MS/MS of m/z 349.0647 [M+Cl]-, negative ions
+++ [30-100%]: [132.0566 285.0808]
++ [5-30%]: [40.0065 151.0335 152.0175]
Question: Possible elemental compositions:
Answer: C8H13F3N6O4 (+0.8 ppm), C14H14N6OS (+1.0 ppm), C10H17ClF2N4O3 (-1.4 ppm), C13H18F4O2S (-3.4 ppm), C13H19ClN4OS (-4.8 ppm); 31 CHNOPSFCl formulas within 5 ppm
Question: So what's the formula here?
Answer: C14H14N6OS
Question: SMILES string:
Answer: n1ccccc1CNC(=O)c1c(-n2cnnn2)sc(C)c1C
Question: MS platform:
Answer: Orbitrap ID-X, MSn scans merged into one pseudo-MS2
Question: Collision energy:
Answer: stepped or merged NCE 15/20/40/60
